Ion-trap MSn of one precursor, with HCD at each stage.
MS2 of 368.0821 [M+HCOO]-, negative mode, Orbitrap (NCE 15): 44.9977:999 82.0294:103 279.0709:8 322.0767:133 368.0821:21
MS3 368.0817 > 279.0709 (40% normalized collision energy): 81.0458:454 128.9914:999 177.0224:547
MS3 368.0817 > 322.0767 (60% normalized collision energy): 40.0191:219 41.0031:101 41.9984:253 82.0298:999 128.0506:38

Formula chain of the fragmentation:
C16H16ClFN3O4- -(CH2O2)-> C15H14ClFN3O2-
Question: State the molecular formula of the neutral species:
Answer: C15H15ClFN3O2
Question: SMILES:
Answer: Cc1cc(CNC(=O)NC2CC2c2ccc(Cl)c(F)c2)no1
